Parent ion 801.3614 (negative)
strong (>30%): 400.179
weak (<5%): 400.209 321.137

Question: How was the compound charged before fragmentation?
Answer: [2M-H]-
Question: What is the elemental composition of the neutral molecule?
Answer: C23H23N5O2
Question: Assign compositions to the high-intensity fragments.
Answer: 400.179 C23H22N5O2-
Question: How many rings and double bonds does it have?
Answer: 15
Question: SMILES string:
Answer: O=C(NCc1cccc(NC(=O)c2ccncc2)c1)c1ccc(NCC2CC2)nc1
Question: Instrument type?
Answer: Bruker timsTOF Pro 2
Question: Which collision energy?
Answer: 20/40/60 eV combined
Question: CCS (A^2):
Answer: 275.4
